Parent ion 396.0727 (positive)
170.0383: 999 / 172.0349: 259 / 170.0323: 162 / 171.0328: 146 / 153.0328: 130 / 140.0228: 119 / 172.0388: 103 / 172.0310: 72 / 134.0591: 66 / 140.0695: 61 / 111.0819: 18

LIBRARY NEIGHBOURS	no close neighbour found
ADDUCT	[M+Na]+
CANDIDATE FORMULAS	C18H16ClN3O4 (+1.5 ppm), C19H17ClFN3S (+5.1 ppm), C11H15N7O6S (+8.1 ppm); 137 CHNOPSFCl formulas within 10 ppm
FORMULA	C18H16ClN3O4
FRAGMENTS	170.0383 C8H9ClNO+, 134.0591 C8H8NO+
SMILES	OCc1ccc(Cl)c(NCc2noc(C3COc4ccccc4O3)n2)c1
NAME	[4-chloro-3-({[5-(2,3-dihydro-1,4-benzodioxin-2-yl)-1,2,4-oxadiazol-3-yl]methyl}amino)phenyl]methanol
INSTRUMENT	Bruker timsTOF Pro 2
COLLISION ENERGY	40 eV
CCS	178.4
